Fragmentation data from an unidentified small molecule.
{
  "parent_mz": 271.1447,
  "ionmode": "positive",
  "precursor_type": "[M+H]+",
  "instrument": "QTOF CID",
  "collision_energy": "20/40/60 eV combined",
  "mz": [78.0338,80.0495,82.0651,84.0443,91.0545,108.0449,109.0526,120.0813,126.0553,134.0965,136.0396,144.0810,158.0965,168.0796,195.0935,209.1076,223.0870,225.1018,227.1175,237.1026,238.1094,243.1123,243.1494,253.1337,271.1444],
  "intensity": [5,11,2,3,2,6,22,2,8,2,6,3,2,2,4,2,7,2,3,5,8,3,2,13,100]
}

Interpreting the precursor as [M+H]+ gives M = 271.1447 - 1.0073, i.e. 270.1374 Da.
19 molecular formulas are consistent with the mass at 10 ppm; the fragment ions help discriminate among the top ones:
C7H20FN6O2P +1.8 ppm, 67%
C13H19FN2O3 -2.0 ppm, 79%
C16H18N2O2 +2.2 ppm, 91%
C9H15FN8O +7.9 ppm, 81%
Of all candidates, C16H18N2O2 explains the product ions best (+2.2 ppm, RDBE 9).
Taking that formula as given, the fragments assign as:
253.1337 C16H17N2O+, loss of water (H2O)
238.1094 C15H14N2O+, loss of CH5O
223.0870 C14H11N2O+, loss of C2H8O
136.0396 C7H6NO2+, loss of C9H13N
109.0526 C6H7NO+, loss of C10H12NO
108.0449 C6H6NO+, loss of C10H13NO
80.0495 C5H6N+, loss of C11H13NO2
Possible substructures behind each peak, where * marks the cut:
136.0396 *C(=O)c1ccn(C)c(=O)c1
109.0526 *c1ccn(C)c(=O)c1
108.0449 *c1ccn(C)c(=O)c1
All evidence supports C16H18N2O2 with the connectivity CCc1cccc(C)c1NC(=O)c1ccn(C)c(=O)c1.
Isomeric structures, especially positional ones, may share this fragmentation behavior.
